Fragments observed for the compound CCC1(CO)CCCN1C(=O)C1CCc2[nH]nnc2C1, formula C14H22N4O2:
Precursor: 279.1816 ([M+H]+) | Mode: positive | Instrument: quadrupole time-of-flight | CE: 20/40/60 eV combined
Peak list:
{95.0866, 185} = C7H11+; {96.0821, 245} = C6H10N+; {112.1130, 231} = C7H14N+; {122.0722, 299} = C6H8N3+; {233.1657, 154}; {251.1757, 1000}; {261.1714, 207} = C14H21N4O+; {279.1821, 516} = C14H23N4O2+
Ion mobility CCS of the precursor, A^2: 167.5
